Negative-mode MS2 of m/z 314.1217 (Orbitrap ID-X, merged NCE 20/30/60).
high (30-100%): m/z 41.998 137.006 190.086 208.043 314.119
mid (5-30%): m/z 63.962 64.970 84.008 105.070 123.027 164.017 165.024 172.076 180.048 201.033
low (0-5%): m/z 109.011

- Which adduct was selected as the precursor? [M-H]-
- What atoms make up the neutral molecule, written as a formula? C18H21NO2S
- Predicted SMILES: CSc1ccc(C(O)CNC(=O)Cc2cccc(C)c2)cc1
